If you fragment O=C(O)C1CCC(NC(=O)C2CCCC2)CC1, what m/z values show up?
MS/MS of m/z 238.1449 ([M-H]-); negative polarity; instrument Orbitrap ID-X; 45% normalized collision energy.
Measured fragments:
INTENSE, >30% at m/z 194.1544, 112.0764, 238.1443.
MODERATE, 5-30% at m/z 142.0869, 124.0763, 41.9982, 113.0605, 192.1389, 152.1075.
FAINT, <5% at m/z 125.0605.
